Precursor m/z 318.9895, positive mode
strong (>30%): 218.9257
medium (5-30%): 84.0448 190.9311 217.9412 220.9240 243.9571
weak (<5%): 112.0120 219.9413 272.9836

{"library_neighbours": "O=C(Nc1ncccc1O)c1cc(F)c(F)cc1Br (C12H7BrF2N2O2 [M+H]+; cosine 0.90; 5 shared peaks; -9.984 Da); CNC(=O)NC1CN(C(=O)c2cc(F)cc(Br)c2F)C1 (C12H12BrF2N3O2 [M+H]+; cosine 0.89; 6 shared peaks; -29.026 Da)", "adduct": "[M+H]+", "neutral_mass": "317.9815", "formula": "C11H9BrF2N2O2", "precursor_ion": "C11H10BrF2N2O2+", "rdbe": "7", "name": "3-bromo-2,5-difluoro-N-[(3S)-2-oxopyrrolidin-3-yl]benzamide", "smiles": "O=C(NC1CCNC1=O)c1cc(F)cc(Br)c1F", "instrument": "Bruker timsTOF Pro 2", "collision_energy": "40 eV", "ccs": "157.7"}
